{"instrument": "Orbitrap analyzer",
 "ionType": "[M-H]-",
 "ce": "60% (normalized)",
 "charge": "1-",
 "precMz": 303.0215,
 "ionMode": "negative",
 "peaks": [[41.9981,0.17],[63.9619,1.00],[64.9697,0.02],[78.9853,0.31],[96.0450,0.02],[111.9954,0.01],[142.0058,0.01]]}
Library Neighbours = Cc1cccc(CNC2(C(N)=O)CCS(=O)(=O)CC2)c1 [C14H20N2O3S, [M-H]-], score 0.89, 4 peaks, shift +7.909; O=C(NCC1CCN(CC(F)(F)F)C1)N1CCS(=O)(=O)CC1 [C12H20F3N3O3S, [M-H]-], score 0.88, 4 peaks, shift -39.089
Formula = C11H13ClN2O4S
Fragments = 78.9853 CH3O2S-, 63.9619 O2S-, 41.9981 CNO-
Rdbe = 6
Smiles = COc1ncc(C(=O)NC2CCS(=O)(=O)C2)cc1Cl
